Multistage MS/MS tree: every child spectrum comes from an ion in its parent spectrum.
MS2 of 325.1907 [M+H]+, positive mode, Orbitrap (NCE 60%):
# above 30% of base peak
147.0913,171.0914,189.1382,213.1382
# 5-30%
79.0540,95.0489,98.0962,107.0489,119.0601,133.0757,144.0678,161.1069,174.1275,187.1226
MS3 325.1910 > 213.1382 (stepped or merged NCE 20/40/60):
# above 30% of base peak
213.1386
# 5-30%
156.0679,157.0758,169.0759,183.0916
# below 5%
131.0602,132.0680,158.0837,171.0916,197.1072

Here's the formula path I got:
C20H25N2O2+ -(C6H8O2)-> C14H17N2+
Neutral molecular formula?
C20H24N2O2
SMILES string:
CC1CCN(c2ccccc2NC(=O)COc2ccccc2)CC1
